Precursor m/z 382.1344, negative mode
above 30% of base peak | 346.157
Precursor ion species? [M+Cl]-. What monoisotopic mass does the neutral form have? 347.1645. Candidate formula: C18H22FN3O3. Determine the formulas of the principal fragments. 346.157 C18H21FN3O3-. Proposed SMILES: CC(=O)NC(Cc1c[nH]c2cc(F)ccc12)C(=O)N1CCC(CO)C1. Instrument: Orbitrap ID-X. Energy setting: NCE 20%.
